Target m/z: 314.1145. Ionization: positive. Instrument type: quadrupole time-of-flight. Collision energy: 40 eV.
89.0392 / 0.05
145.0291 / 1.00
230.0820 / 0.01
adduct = [M+H]+
candidate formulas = C15H20ClNO4 (-2.8 ppm), C16H15N3O4 (+3.1 ppm), C11H13F2N7O2 (-8.5 ppm), C16H18ClF2NO (+8.7 ppm), C21H15NO2 (-9.8 ppm); 45 CHNOPSFCl formulas within 10 ppm
formula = C16H15N3O4
rdbe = 11
smiles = Cc1nnc(C2COCCN2C(=O)c2cc3ccccc3o2)o1
